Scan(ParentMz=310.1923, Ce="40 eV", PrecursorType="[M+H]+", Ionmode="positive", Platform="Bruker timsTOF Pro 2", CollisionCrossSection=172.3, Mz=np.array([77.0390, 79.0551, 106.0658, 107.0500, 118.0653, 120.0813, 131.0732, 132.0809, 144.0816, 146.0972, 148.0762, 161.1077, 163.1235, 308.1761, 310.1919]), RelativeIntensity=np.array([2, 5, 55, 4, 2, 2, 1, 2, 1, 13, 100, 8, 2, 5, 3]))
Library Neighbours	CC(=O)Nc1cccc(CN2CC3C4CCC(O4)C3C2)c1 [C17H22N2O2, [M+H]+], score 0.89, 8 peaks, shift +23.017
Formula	C19H23N3O
Fragments	161.1077 C10H13N2+; 148.0762 C9H10NO+; 146.0972 C10H12N+; 106.0658 C7H8N+; 79.0551 C6H7+
Smiles	CC(=O)Nc1cccc(CN2CCC(c3ccccn3)CC2)c1
